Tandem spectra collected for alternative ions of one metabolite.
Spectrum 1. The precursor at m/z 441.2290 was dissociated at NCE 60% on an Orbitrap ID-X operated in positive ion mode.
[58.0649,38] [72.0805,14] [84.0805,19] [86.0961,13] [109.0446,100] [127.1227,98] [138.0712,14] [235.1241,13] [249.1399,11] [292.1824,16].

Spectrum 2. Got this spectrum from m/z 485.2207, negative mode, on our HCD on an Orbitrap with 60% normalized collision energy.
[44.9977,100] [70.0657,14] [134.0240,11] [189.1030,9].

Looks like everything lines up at 440.2217 from 441.2290 as [M+H]+, 440.2225 from 485.2207 as [M+HCOO]- neutral.
Question: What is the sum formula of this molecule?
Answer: C24H29FN4O3
Question: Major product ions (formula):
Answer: from the [M+HCOO]- precursor, 189.1030 C11H13N2O-; 70.0657 C4H8N-
Question: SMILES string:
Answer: COc1ccc(NC(=O)N2CCCN(C3CCN(Cc4ccc(F)cc4)C3=O)CC2)cc1
Question: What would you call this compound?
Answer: 4-{1-[(4-FLUOROPHENYL)METHYL]-2-OXOPYRROLIDIN-3-YL}-N-(4-METHOXYPHENYL)-1,4-DIAZEPANE-1-CARBOXAMIDE
